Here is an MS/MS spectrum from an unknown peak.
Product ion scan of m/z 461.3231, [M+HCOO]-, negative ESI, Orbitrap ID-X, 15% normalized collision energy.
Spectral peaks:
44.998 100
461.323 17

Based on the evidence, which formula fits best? C23H40N6O. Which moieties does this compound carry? amide, tertiary amine, piperidine, pyrimidine. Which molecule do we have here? N-[2-(AZEPAN-1-YL)ETHYL]-3-{1-[6-(PROPYLAMINO)PYRIMIDIN-4-YL]PIPERIDIN-3-YL}PROPANAMIDE. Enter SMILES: CCCNc1cc(N2CCCC(CCC(=O)NCCN3CCCCCC3)C2)ncn1.
